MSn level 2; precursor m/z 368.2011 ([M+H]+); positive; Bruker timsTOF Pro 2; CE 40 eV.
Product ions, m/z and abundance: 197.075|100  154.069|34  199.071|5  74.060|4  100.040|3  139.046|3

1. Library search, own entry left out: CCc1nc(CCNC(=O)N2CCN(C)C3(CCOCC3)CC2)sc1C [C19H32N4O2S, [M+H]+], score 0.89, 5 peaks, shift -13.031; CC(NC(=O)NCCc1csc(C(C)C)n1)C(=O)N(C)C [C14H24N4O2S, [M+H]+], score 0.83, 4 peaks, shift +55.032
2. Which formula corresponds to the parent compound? C18H29N3O3S
3. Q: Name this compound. N-{2-[2-(propan-2-yl)-1,3-thiazol-4-yl]ethyl}-3,7-dioxa-10-azaspiro[5.6]dodecane-10-carboxamide
4. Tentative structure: CC(C)c1nc(CCNC(=O)N2CCOC3(CCOCC3)CC2)cs1
